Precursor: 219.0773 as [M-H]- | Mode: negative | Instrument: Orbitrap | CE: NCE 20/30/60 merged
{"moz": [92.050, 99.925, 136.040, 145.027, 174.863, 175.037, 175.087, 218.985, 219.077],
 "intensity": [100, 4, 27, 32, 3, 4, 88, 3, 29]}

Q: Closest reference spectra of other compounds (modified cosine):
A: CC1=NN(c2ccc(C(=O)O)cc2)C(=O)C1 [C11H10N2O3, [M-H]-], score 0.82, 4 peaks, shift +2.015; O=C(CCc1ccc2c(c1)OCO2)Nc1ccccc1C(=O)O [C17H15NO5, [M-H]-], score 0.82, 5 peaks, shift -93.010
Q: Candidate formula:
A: C11H12N2O3
Q: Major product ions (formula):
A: 175.087 C10H11N2O-, 136.040 C7H6NO2-, 92.050 C6H6N-
Q: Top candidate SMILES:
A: O=C(Nc1ccc(C(=O)O)cc1)NC1CC1
